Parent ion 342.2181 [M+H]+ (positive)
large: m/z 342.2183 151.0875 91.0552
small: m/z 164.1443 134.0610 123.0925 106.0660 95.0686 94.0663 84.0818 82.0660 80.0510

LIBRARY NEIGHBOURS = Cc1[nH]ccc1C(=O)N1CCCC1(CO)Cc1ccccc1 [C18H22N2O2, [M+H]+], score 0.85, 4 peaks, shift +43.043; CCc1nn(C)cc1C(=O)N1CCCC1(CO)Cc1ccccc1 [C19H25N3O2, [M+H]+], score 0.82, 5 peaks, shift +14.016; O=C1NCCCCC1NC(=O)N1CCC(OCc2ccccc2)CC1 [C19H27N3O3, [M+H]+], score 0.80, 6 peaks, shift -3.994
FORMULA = C20H27N3O2
FRAGMENTS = 151.0875 C8H11N2O+; 134.0610 C8H8NO+; 123.0925 C7H11N2+; 91.0552 C7H7+
DIAGNOSTIC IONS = 91.0552 = benzyl/tropylium
GROUPS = amide, secondary amine, benzene ring, piperidine
SMILES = CC(C)CN(Cc1ccccc1)C(=O)c1cc(C2CCNCC2)no1
INSTRUMENT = Bruker timsTOF Pro 2
COLLISION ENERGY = 20/40/60 eV combined
CCS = 193.3
